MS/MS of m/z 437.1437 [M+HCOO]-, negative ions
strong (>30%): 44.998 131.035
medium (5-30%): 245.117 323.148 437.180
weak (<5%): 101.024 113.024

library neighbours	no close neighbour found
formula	C20H24O8
class	Terpene lactones
groups	ester; lactone; alcohol; methoxy
smiles	C=CC12COC(=O)C(=C)C1C(O)C(C(=C)C(=O)OC)C(OC(=O)C(=C)CO)C2
name	Vernodalol
main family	Asteraceae
instrument	Orbitrap ID-X
collision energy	NCE 15
